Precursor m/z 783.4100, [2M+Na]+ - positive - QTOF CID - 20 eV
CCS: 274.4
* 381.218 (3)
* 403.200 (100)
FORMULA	C23H28N2O3
RDBE	11
